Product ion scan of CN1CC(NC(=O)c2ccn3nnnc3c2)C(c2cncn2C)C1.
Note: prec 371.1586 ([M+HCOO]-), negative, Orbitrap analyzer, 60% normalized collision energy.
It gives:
mz:41.014 int:31
mz:41.998 int:49
mz:44.998 int:28
mz:50.003 int:336
mz:64.019 int:218
mz:91.030 int:999
mz:134.035 int:49
